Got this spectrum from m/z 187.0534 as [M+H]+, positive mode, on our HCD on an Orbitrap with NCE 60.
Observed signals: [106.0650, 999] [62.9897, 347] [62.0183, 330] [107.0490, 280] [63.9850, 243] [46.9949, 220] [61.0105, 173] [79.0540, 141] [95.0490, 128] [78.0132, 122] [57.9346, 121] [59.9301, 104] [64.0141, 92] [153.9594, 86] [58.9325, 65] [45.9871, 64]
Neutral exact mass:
186.0463
The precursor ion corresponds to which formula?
C7H11N2O2S+
What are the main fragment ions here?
106.0650 C7H8N+, 79.0540 C6H7+, 63.9850 H2NOS+
What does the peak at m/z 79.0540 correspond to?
C6H7+
Neutral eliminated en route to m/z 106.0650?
H3NO2S
Which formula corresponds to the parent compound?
C7H10N2O2S
double_bond_equivalents:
4
Is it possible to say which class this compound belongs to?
Benzene and substituted derivatives / Benzenesulfonamides
Substructures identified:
primary amine; sulfonamide; benzene ring
Give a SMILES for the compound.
NCc1ccc(S(N)(=O)=O)cc1
Molecule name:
mafenide
